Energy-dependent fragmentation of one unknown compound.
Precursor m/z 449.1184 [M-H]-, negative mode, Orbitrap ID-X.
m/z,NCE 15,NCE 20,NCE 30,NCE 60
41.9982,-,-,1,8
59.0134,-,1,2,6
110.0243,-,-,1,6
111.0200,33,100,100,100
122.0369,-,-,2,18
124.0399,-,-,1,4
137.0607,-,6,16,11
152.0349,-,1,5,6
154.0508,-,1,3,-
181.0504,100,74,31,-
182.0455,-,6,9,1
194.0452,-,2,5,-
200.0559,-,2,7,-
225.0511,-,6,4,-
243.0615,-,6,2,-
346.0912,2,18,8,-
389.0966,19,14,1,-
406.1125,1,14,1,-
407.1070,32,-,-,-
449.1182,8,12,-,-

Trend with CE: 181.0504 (C9H9O4-) dominant early, 111.0200 (C4H3N2O2-) dominant late.
- MS2 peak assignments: 407.1070 C18H19N2O9-, 389.0966 C18H17N2O8-, 181.0504 C9H9O4-, 137.0607 C8H9O2-, 122.0369 C7H6O2-, 111.0200 C4H3N2O2-
- Formula: C20H22N2O10
- Name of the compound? kipukasin B
- Compound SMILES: COc1cc(O)cc(C)c1C(=O)OC1C(CO)OC(n2ccc(=O)[nH]c2=O)C1OC(C)=O
- Which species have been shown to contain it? Aspergillus versicolor
